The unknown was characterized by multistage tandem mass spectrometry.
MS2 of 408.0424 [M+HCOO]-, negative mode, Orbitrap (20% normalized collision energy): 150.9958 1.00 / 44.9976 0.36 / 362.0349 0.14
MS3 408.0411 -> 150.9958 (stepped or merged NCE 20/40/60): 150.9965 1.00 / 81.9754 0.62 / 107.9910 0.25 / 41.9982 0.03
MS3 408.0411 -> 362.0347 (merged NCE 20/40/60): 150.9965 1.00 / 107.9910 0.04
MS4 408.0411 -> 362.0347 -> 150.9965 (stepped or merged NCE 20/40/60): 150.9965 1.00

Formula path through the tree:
C17H15ClN3O5S- -(C9H11N3O4S)-> C8H4ClO-
C17H15ClN3O5S- -(CH2O2)-> C16H13ClN3O3S- -(C10H10ClNO2)-> C6H3N2OS-
- MolecularFormula: C16H14ClN3O3S
- Deduced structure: COc1cc(Cl)ccc1C(=O)NCCn1cnc2ccsc2c1=O
